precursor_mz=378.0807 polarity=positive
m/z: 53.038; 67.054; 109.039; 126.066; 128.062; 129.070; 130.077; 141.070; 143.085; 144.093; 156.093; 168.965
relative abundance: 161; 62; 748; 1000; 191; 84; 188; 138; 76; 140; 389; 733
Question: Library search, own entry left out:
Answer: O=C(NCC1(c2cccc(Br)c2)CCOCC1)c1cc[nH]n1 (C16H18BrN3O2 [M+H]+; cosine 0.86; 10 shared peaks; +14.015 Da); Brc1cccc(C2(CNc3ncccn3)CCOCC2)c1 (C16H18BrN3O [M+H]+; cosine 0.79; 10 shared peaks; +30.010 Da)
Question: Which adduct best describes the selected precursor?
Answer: [M+H]+
Question: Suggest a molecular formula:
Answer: C17H20BrN3O2
Question: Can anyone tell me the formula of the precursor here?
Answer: C17H21BrN3O2+
Question: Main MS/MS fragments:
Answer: 168.965 C7H6Br+; 126.066 C5H8N3O+; 109.039 C5H5N2O+
Question: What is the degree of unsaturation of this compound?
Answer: 9
Question: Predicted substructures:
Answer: benzene ring, aryl bromide
Question: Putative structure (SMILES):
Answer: Brc1cccc(C2(CNc3nnc(C4CC4)o3)CCOCC2)c1
Question: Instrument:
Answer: Orbitrap ID-X
Question: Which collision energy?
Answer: NCE 45%
